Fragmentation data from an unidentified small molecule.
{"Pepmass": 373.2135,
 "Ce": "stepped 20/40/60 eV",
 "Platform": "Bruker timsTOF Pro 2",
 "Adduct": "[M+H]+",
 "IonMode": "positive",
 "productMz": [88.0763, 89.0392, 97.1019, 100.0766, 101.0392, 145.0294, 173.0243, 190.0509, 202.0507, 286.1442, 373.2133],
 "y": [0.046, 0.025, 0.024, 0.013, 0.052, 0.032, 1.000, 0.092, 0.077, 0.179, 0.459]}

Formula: C21H28N2O4
Smiles: CCC(CC)C(CNC(=O)c1cc2ccccc2oc1=O)N1CCOCC1
